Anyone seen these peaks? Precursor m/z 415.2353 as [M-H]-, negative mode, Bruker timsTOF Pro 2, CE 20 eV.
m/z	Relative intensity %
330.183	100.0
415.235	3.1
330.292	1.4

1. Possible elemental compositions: C13H34FN8O4P (+0.3 ppm), C22H32N4O4 (+0.5 ppm), C25H31F3N2 (-3.3 ppm); 72 CHNOPSFCl formulas within 10 ppm
2. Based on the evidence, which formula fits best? C22H32N4O4
3. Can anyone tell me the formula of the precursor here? C22H31N4O4-
4. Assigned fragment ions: 330.183 C18H24N3O3-
5. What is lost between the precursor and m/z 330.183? C4H7NO
6. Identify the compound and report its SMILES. N(C(=O)N1CCCC(C(=O)Nc2cccc(OCC(=O)N3CCCC3)c2)C1)C(C)C
